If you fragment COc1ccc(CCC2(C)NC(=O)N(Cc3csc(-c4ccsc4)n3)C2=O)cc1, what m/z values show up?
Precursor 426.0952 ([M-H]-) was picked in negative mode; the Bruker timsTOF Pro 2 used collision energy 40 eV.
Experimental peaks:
Big peaks [>30%]: 249.0159 [C11H9N2OS2-]	292.0230
Mid-size peaks [5-30%]: 111.0213 [C4H3N2O2-]	290.0037
Small peaks [<5%]: 220.9830 [C9H5N2OS2-]	277.0016	290.0076	291.0143
CCS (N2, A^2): 210.8
